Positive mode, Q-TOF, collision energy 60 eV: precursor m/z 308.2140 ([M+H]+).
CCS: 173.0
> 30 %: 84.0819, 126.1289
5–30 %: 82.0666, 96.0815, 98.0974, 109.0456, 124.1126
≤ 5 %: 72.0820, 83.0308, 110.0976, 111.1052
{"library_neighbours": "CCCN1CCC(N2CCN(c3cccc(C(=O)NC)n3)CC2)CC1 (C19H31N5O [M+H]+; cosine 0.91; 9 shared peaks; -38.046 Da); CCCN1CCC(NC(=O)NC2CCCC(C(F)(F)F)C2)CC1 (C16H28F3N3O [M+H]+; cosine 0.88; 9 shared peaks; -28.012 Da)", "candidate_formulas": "C19H30ClN (+0.1 ppm), C17H26FN3O (+2.4 ppm), C10H23F2N9 (+7.4 ppm); 11 CHNOPSFCl formulas within 10 ppm", "formula": "C17H26FN3O", "fragments": "126.1289 C8H16N+, 124.1126 C8H14N+, 109.0456 C7H6F+, 98.0974 C6H12N+, 96.0815 C6H10N+, 84.0819 C5H10N+, 82.0666 C5H8N+, 72.0820 C4H10N+", "name": "1-[(2-fluorophenyl)methyl]-3-methyl-3-(1-propylpiperidin-4-yl)urea", "smiles": "CCCN1CCC(N(C)C(=O)NCc2ccccc2F)CC1"}
